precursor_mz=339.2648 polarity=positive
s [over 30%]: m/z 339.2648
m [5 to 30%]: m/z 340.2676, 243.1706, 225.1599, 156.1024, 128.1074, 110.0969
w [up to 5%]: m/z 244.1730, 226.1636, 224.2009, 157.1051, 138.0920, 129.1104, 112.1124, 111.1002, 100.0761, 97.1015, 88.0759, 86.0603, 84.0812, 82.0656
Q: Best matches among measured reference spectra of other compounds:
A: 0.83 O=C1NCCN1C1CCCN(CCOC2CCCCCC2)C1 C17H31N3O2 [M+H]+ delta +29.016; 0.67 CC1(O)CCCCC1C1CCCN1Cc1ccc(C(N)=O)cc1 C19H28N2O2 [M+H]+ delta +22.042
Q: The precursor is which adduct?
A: [M+H]+
Q: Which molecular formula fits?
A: C19H34N2O3
Q: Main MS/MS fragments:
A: 243.1706 C12H23N2O3+; 156.1024 C8H14NO2+; 128.1074 C7H14NO+
Q: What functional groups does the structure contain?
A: amide, tertiary amine, piperidine, morpholine
Q: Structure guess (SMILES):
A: CC1CCCCC1OCCN1CCCC(C(=O)N2CCOCC2)C1
Q: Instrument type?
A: Bruker timsTOF Pro 2
Q: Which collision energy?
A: stepped 20/40/60 eV
Q: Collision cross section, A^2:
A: 185.2
